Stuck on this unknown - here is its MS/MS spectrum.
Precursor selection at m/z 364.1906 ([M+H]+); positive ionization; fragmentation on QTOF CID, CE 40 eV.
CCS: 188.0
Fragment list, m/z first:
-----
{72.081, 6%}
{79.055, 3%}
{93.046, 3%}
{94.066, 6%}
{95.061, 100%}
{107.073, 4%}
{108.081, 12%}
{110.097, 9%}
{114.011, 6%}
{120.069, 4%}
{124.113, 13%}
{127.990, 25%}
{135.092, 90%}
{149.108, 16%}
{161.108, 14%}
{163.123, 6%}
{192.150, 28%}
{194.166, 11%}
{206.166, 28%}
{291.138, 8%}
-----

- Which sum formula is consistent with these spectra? C18H26ClN5O
- What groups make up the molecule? amide, tertiary amine, piperidine, pyrazole, aryl chloride
- Please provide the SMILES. CCN1CCCC(CN(C)C(=O)c2cc(Cl)c[nH]2)C1c1cnn(C)c1
